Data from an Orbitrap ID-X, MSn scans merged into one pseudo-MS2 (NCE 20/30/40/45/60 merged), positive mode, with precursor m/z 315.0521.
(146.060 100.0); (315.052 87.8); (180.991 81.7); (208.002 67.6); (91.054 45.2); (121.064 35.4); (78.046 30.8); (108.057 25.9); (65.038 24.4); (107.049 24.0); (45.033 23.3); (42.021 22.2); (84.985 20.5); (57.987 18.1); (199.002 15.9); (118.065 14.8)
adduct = [M+H]+
formula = C12H9F3N4OS
fragments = 121.064 C8H9O+; 107.049 C7H7O+; 91.054 C7H7+; 65.038 C5H5+
smiles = Cc1cccc(OCc2nn3c(C(F)(F)F)nnc3s2)c1
